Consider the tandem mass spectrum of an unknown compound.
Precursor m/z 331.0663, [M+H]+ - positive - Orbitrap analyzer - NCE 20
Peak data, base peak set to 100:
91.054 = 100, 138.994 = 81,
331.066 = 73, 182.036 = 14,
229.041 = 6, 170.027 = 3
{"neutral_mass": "330.0594", "precursor_ion": "C17H16ClN2OS+", "fragments": "182.036 C9H9ClNO+; 138.994 C7H4ClO+; 91.054 C7H7+", "diagnostic_ions": "91.054 = benzyl/tropylium", "formula": "C17H15ClN2OS", "rdbe": "11", "groups": "amide, thioether, benzene ring, aryl chloride", "smiles": "O=C(c1ccccc1Cl)N1CCN=C1SCc1ccccc1"}
